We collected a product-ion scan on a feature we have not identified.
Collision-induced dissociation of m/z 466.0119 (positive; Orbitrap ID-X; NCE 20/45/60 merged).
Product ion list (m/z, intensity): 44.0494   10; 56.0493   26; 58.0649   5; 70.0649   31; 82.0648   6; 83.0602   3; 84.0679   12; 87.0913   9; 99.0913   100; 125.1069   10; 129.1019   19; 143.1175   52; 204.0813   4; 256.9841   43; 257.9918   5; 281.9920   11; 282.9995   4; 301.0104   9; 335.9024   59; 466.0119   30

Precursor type [M+H]+; M(neutral) = 466.0119 - 1.0073 = 465.0046 Da.
Allowing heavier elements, C19H21Br2N3O fits at -1.1 ppm (RDBE 10).
Main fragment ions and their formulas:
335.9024 C13H8Br2N+, loss of C6H14N2O
256.9841 C13H8BrN+, loss of C6H14BrN2O
143.1175 C7H15N2O+, loss of C12H7Br2N
129.1019 C6H13N2O+, loss of C13H9Br2N
99.0913 C5H11N2+, loss of C14H11Br2NO
70.0649 C4H8N+, loss of C15H14Br2N2O
56.0493 C3H6N+, loss of C16H16Br2N2O
Structural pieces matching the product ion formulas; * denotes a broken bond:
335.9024 *Cn1c2ccc(Br)cc2c2cc(Br)ccc21
143.1175 *CC(O)CN1CCNCC1
129.1019 *C(O)CN1CCNCC1
99.0913 *CN1CCNCC1
Compound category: Biphenyls and derivatives
What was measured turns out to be OC(CN1CCNCC1)Cn1c2ccc(Br)cc2c2cc(Br)ccc21, i.e. C19H21Br2N3O.
Alternative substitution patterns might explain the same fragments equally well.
